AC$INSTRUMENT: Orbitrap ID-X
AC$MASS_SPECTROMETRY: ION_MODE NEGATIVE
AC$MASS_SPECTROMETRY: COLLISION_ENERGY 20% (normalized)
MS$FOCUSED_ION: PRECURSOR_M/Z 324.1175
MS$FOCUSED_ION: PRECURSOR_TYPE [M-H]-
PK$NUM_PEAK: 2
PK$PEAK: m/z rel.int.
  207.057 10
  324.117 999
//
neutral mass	325.1249
formula	C18H19N3OS
precursor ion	C18H18N3OS-
rdbe	11
smiles	c1ccccc1CNc1nc2sc3c(c2c(=O)n1C)CCCC3
